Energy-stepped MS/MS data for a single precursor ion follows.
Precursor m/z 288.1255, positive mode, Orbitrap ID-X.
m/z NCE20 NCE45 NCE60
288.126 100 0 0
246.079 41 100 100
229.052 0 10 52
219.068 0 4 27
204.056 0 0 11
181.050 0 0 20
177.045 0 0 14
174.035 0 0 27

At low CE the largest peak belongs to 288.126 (C14H15FN5O+); by high CE, 246.079 (C11H9FN5O+) is largest.
State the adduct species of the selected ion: [M+H]+. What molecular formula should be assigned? C14H14FN5O. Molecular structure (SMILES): CC(C)Oc1ccc(-c2[nH]nc3ncnc(N)c23)cc1F.
